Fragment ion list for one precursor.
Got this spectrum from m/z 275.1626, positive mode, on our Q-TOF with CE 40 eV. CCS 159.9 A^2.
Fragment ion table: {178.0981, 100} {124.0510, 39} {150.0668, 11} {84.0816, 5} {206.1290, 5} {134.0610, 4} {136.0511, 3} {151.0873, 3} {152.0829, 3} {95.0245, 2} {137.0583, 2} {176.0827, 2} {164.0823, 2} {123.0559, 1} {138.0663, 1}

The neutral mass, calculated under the [M+H]+ assumption, is 275.1626 - 1.0073 = 274.1553 Da.
10 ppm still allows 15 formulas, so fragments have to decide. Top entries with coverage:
C10H19FN6O2 -0.1 ppm, 91%
C15H21F3O +3.2 ppm, 90%
C13H18N6O +4.1 ppm, 100%
C17H22O3 -5.7 ppm, 91%
C8H18F4N6 +8.8 ppm, 35%
Annotation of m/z 84.0816 as C5H10N+ requires C13H18N6O; C17H22O3 cannot supply it.
Assigned: C13H18N6O; ppm error +4.1; rings + double bonds 8.
Assign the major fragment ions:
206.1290 C11H16N3O+, loss of C2H3N3
178.0981 C9H12N3O+, loss of C4H7N3
151.0873 C8H11N2O+, loss of C5H8N4
150.0668 C7H8N3O+, loss of C6H11N3
136.0511 C6H6N3O+, loss of C7H13N3
124.0510 C5H6N3O+, loss of C8H13N3
84.0816 C5H10N+, loss of C8H9N5O; tetrahydropyridinium (piperidine type)
Structure: CCOc1cc(N2CCC(n3ccnn3)CC2)ncn1 (C13H18N6O).
